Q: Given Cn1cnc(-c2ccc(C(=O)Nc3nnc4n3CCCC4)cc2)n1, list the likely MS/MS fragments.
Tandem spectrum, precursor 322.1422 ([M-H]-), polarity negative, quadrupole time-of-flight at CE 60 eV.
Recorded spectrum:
- >30%: 170.0354 171.0569 226.0740
- 5-30%: 102.0357 135.0312 168.0441 183.0433 198.0680
- <5%: 122.0219 142.0398 156.0325 163.0627
